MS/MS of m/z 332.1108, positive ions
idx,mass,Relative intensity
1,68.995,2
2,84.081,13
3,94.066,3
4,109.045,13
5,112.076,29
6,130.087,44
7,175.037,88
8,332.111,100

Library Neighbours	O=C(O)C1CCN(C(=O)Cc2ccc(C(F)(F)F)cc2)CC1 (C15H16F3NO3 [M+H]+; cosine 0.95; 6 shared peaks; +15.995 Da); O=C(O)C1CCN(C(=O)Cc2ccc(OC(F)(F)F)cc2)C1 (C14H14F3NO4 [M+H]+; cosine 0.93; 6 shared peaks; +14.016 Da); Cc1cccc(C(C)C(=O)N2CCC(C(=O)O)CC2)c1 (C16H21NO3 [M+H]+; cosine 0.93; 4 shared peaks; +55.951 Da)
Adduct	[M+H]+
Formula	C15H16F3NO4
Fragments	175.037 C8H6F3O+; 130.087 C6H12NO2+; 112.076 C6H10NO+
Smiles	O=C(O)C1CCN(C(=O)Cc2ccc(OC(F)(F)F)cc2)CC1
Instrument	Bruker timsTOF Pro 2
Collision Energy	stepped 20/40/60 eV
Ccs	173.3
